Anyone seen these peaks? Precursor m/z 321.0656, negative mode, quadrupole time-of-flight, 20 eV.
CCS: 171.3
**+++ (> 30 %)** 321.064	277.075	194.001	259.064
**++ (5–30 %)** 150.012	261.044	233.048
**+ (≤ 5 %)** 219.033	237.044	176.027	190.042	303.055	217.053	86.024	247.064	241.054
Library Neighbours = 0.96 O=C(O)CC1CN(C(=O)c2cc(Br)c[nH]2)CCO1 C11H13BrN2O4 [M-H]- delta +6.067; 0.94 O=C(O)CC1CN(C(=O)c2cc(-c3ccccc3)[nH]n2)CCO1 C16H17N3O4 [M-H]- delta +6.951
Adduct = [M-H]-
Candidate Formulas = C15H15ClN2O4 (+2.6 ppm), C12H15FO9 (+8.9 ppm), C10H17F3O6S (+9.6 ppm); 88 CHNOPSFCl formulas within 10 ppm
Formula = C15H15ClN2O4
Fragments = 277.075 C14H14ClN2O2-; 261.044 C13H10ClN2O2-; 259.064 C14H12ClN2O-; 237.044 C11H10ClN2O2-; 233.048 C12H10ClN2O-; 219.033 C11H8ClN2O-; 150.012 C8H5ClN-
Smiles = O=C(O)CC1CN(C(=O)c2cc3cc(Cl)ccc3[nH]2)CCO1
Name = 2-[4-(5-chloro-1H-indole-2-carbonyl)morpholin-2-yl]acetic acid
